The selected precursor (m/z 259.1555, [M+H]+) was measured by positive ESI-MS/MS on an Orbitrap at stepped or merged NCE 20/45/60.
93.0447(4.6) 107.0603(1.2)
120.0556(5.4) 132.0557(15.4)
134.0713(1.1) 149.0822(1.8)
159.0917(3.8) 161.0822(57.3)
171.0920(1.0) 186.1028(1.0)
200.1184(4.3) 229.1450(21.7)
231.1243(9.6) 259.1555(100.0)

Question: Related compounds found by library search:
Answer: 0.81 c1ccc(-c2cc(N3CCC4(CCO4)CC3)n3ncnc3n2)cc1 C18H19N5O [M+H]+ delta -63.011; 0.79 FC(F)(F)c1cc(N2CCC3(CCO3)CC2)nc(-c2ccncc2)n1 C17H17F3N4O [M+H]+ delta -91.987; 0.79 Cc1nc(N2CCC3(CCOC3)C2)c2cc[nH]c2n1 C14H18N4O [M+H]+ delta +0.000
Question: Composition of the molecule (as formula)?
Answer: C14H18N4O
Question: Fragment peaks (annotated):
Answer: 231.1243 C12H15N4O+, 229.1450 C13H17N4+, 200.1184 C12H14N3+, 161.0822 C8H9N4+, 132.0557 C7H6N3+, 120.0556 C6H6N3+
Question: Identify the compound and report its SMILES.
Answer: Cc1nc(N2CCC3(CCO3)CC2)c2cc[nH]c2n1
